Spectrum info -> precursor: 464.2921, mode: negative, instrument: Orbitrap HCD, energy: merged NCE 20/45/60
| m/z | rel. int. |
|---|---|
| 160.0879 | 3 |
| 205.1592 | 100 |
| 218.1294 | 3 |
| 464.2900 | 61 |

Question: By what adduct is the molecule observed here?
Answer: [M-H]-
Question: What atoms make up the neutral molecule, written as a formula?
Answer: C28H39N3O3
Question: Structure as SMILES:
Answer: c12cc(C)c(C)cc1nc(NCCCO)n2CC(=O)c1cc(C(C)(C)C)c(O)c(C(C)(C)C)c1
